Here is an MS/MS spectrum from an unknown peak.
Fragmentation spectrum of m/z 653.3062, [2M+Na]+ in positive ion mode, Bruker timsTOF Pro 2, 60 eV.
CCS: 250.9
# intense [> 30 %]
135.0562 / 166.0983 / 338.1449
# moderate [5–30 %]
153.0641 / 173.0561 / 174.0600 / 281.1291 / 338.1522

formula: C17H21N3O3
groups: amide, methoxy, benzene ring, morpholine, pyrazole
smiles: COCc1c(C(=O)N2CCOCC2C)cnn1-c1ccccc1
name: (3S)-4-[5-(methoxymethyl)-1-phenyl-1H-pyrazole-4-carbonyl]-3-methylmorpholine
